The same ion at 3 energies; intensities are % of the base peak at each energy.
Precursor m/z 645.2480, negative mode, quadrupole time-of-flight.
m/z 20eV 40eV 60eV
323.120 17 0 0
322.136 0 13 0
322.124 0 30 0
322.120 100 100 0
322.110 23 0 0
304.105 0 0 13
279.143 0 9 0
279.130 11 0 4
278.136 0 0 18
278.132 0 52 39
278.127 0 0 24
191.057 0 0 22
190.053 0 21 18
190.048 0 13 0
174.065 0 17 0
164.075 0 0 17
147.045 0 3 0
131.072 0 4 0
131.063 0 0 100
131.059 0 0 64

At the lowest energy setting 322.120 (C18H16N3O3-) is the base peak; at the highest, 131.063 (C8H7N2-) is.
Identify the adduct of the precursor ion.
[2M-H]-
Give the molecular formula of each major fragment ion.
322.120 C18H16N3O3-, 278.132 C17H16N3O-, 190.053 C10H8NO3-, 174.065 C9H8N3O-, 164.075 C9H10NO2-, 131.063 C8H7N2-
Q: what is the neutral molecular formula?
C18H17N3O3
Enter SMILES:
c1cc(C)cc2c(C(=O)NC(Cc3ccccc3)C(=O)O)n[nH]c12
